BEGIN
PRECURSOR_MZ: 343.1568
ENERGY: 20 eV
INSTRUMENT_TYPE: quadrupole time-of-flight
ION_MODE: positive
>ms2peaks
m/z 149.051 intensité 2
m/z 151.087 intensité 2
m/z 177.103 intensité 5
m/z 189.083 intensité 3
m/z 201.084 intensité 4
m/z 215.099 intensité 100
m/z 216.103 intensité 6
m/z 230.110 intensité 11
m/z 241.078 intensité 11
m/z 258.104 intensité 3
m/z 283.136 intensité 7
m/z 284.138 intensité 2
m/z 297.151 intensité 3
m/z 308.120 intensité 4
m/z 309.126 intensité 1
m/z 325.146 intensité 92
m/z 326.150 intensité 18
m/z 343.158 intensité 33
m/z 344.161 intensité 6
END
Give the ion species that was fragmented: [M+H]+. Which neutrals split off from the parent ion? H2O (water) to 325.146. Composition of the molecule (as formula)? C18H19FN4O2. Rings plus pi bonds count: 11. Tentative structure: N#Cc1c(F)cccc1N1CCCC(O)(Cc2nc(C3CC3)no2)C1.
